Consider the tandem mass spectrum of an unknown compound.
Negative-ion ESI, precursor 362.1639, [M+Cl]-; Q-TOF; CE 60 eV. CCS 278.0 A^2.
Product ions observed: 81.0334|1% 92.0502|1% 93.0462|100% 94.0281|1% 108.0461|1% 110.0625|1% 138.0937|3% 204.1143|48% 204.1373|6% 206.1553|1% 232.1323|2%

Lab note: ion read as [M+Cl]-, so M = 362.1639 - 34.9694 = 327.1945 Da.
Entry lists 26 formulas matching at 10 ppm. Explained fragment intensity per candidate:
C19H25N3O2 -0.5 ppm, 100%
C12H25N9S -2.6 ppm, 99%
C12H22FN9O +4.2 ppm, 100%
Although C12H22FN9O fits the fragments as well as C19H25N3O2 does, the formula is C19H25N3O2 (-0.5 ppm, RDBE 9).
Assigned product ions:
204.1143 C11H14N3O-, loss of C8H11ClO
138.0937 C8H12NO-, loss of C11H13ClN2O
93.0462 C5H5N2-, loss of C14H20ClNO2
Which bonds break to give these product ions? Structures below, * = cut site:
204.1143 *N1CCC(C(=O)Nc2ccncc2)CC1
138.0937 *N(*)C(=O)C1C2CCCCC21
93.0462 *Nc1ccncc1
Compound: O=C(Nc1ccncc1)C1CCN(C(=O)C2C3CCCCC32)CC1; Formula: C19H25N3O2
